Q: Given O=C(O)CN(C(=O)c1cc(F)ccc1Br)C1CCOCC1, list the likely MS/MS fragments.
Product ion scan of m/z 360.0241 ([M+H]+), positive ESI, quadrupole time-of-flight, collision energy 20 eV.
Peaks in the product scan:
|Peak m/z|Rel. Int.|
|-----|-----|
|83.049|2|
|85.065|6|
|114.092|6|
|200.935|100|
|229.962|4|
|257.956|6|
|275.967|29|
|360.025|8|
Ion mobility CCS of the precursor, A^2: 164.9
